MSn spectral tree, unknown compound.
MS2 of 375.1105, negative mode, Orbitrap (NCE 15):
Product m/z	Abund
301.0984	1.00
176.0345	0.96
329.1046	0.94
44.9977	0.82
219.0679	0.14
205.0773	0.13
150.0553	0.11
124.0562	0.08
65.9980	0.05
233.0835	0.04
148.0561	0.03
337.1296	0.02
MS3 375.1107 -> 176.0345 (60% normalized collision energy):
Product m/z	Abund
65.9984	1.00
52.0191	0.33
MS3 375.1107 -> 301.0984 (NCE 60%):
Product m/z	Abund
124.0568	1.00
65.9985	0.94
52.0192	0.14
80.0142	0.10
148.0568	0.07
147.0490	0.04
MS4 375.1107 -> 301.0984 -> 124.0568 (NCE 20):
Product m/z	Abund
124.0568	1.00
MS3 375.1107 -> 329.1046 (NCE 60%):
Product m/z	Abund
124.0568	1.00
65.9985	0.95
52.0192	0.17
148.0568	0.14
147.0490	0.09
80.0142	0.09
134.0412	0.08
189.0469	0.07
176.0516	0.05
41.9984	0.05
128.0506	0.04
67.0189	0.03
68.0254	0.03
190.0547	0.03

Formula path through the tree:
C17H16FN4O5- -(CH2O2)-> C16H14FN4O3-
Identify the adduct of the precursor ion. [M+HCOO]-
So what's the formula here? C16H15FN4O3
Structure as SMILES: c1(NC(=O)c2cn(CC(O)c3ccco3)nn2)cccc(F)c1C
